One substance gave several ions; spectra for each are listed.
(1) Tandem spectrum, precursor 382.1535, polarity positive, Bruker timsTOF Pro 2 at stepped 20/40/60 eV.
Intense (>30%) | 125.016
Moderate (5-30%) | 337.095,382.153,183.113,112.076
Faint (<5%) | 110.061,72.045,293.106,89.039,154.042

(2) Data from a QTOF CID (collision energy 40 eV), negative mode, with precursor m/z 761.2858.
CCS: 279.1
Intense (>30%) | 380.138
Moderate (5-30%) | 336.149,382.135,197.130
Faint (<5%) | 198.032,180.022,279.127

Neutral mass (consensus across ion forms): 381.1462 from 382.1535 as [M+H]+; 381.1465 from 761.2858 as [2M-H]-
Q: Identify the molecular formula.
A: C18H24ClN3O4
Q: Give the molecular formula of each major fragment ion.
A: from the [M+H]+ precursor, 337.095 C16H18ClN2O4+; 183.113 C9H15N2O2+; 125.016 C7H6Cl+; 112.076 C6H10NO+; 110.061 C6H8NO+
Q: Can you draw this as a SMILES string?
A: OC(=O)CN(Cc1ccc(Cl)cc1)C(=O)C1CCN(C(=O)N(C)C)CC1
